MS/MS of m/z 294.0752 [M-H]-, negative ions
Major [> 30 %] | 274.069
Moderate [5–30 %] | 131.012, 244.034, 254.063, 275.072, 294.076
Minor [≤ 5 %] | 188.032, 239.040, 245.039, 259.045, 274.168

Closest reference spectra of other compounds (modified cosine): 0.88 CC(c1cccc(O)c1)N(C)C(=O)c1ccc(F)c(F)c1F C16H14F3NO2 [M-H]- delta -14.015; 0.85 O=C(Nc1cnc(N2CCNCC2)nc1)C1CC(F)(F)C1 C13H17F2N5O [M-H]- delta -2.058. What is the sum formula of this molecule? C15H12F3NO2. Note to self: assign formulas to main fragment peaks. 274.069 C15H10F2NO2-; 244.034 C14H6F2O2-; 131.012 C6H2F3-. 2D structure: CN(Cc1cccc(O)c1)C(=O)c1ccc(F)c(F)c1F. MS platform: Bruker timsTOF Pro 2. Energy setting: 20 eV. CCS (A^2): 165.2.
